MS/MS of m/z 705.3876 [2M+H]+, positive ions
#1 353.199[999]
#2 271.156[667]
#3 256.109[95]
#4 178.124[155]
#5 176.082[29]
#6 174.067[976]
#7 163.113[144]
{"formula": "C20H24N4O2", "fragments": "353.199 C20H25N4O2+, 271.156 C15H19N4O+, 174.067 C9H8N3O+", "rdbe": "11", "smiles": "Cc1ccc(C2CC(C)CCN2C(=O)c2cnc3c(c2)c(C)nn3C)o1", "instrument": "Bruker timsTOF Pro 2", "collision_energy": "stepped 20/40/60 eV", "ccs": "267.6"}
